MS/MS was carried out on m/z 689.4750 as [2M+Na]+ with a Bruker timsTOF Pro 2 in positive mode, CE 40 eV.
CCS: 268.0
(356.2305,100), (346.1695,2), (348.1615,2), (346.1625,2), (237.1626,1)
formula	C19H31N3O2
groups	amide; urea
name	4-(N-cyclobutylacetamido)-N-(cyclohex-2-en-1-yl)azepane-1-carboxamide
smiles	C1=CC(NC(=O)N2CCCC(N(C(C)=O)C3CCC3)CC2)CCC1
